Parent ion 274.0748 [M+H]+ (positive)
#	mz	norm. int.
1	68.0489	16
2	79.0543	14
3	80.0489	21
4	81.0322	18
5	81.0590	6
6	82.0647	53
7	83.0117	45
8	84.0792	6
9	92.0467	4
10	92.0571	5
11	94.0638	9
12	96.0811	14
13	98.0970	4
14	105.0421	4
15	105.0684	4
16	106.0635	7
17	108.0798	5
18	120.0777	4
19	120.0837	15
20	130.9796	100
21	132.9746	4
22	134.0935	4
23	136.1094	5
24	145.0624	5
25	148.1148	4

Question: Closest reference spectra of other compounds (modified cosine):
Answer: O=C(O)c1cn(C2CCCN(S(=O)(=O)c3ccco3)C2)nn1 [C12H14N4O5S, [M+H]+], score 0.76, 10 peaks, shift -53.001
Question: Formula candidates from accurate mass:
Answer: C9H9F2N5O3 (+0.7 ppm), C11H15NO5S (+1.6 ppm), C13H12N3O2P (+3.0 ppm), C9H18ClFNO3P (-7.9 ppm); 32 CHNOPSFCl formulas within 10 ppm
Question: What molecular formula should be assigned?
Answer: C11H15NO5S
Question: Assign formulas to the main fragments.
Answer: 130.9796 C4H3O3S+, 120.0837 C5H14NS+, 96.0811 C6H10N+, 83.0117 C4H3O2+, 82.0647 C5H8N+, 81.0322 C5H5O+, 80.0489 C5H6N+, 68.0489 C4H6N+
Question: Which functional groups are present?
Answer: carboxylic acid, sulfonamide, piperidine, furan
Question: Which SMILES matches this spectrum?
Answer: CC1CC(C(=O)O)CN(S(=O)(=O)c2ccoc2)C1
Question: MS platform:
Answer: Bruker timsTOF Pro 2
Question: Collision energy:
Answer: 60 eV
Question: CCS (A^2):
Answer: 151.4
